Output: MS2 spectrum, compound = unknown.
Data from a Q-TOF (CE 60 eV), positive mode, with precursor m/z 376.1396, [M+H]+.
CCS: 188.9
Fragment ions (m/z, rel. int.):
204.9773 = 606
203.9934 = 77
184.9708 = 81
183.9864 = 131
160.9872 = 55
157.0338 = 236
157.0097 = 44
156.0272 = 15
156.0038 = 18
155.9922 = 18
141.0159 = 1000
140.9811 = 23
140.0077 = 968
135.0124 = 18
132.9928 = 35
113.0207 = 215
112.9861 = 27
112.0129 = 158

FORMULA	C17H23F2NO4S
RDBE	6
GROUPS	amide, alcohol, benzene ring, aryl fluoride
SMILES	CCC(O)CCNC(=O)c1c(F)ccc(S(=O)(=O)C2CCCC2)c1F
